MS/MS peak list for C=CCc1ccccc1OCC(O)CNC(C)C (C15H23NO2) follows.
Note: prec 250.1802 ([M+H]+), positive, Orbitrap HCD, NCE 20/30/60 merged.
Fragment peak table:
strong (>30%): 56.0494 72.0806 74.0599 116.1070 250.1805
medium (5-30%): 91.0541 98.0963 173.0963
